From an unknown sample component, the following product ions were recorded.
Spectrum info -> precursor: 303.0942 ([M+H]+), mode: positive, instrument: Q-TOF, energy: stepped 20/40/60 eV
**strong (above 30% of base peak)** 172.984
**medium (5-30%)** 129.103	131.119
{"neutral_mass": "302.0871", "formula": "C11H18N4O2S2", "smiles": "CCCNC(=O)CN(C)C(=O)CSc1nnc(C)s1", "name": "2-{N-methyl-2-[(5-methyl-1,3,4-thiadiazol-2-yl)sulfanyl]acetamido}-N-propylacetamide"}
